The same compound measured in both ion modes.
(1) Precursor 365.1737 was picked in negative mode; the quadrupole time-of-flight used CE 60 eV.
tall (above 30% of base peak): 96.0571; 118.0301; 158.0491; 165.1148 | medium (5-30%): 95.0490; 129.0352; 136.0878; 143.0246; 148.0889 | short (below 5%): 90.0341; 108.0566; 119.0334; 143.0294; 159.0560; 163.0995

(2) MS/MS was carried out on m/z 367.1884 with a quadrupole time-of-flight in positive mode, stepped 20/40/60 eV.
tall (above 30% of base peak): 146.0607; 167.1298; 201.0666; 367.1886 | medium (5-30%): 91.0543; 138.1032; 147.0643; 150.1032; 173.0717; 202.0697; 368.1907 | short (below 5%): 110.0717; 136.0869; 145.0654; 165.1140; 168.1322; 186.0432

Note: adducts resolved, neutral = 366.1810 from 365.1737 as [M-H]-; 366.1811 from 367.1884 as [M+H]+.
formula: C19H22N6O2
fragments: from the [M+H]+ precursor, 201.0666 C11H9N2O2+, 173.0717 C10H9N2O+, 167.1298 C8H15N4+, 150.1032 C8H12N3+, 138.1032 C7H12N3+
smiles: COc1ccc(-c2cc(C(=O)N3CCCC(c4n[nH]c(C)n4)C3)[nH]n2)cc1
